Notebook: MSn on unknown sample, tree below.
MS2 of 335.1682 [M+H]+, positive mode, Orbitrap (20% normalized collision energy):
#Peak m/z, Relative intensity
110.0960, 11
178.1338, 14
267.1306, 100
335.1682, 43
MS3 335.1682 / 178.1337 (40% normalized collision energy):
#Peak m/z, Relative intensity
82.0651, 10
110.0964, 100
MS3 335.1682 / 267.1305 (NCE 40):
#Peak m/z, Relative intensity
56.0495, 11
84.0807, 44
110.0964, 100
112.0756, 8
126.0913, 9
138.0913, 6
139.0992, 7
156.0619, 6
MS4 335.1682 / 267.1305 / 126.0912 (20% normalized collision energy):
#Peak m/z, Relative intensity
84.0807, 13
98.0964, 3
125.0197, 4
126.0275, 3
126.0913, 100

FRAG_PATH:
C17H21F2N4O+, minus C7H5F2NO gives C10H16N3+
C17H21F2N4O+, minus C3H4N2 gives C14H17F2N2O+, minus C7H5F2N gives C7H12NO+
Give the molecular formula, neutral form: C17H20F2N4O. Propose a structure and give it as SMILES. CC(C(=O)Nc1ccc(F)c(F)c1)N1CCCC(n2cccn2)C1.
